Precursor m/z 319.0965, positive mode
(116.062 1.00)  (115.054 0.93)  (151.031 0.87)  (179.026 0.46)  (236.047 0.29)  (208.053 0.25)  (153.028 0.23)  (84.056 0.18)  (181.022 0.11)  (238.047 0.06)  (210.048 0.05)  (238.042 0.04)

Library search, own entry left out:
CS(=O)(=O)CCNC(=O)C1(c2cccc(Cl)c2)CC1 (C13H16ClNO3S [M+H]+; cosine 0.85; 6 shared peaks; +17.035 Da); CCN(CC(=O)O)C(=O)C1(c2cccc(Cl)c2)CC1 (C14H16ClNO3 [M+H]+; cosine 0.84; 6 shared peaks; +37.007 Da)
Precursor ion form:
[M+H]+
Which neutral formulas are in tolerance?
C15H15ClN4O2 (+2.7 ppm), C15H17F3O2S (-2.9 ppm), C13H11F5N4 (-3.7 ppm), C13H11FN6O3 (+4.9 ppm); 76 CHNOPSFCl formulas within 10 ppm
What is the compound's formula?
C15H15ClN4O2
Fragment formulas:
236.047 C12H11ClNO2+; 208.053 C11H11ClNO+; 179.026 C10H8ClO+; 151.031 C9H8Cl+; 116.062 C9H8+; 115.054 C9H7+; 84.056 C3H6N3+
Detected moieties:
amide; benzene ring; pyrazole; aryl chloride
Suggested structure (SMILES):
O=C(CNC(=O)C1(c2cccc(Cl)c2)CC1)Nc1cn[nH]c1
Compound:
2-{[1-(3-chlorophenyl)cyclopropyl]formamido}-N-(1H-pyrazol-4-yl)acetamide
Instrument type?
Bruker timsTOF Pro 2
CE:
20/40/60 eV combined
Collision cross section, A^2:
181.7
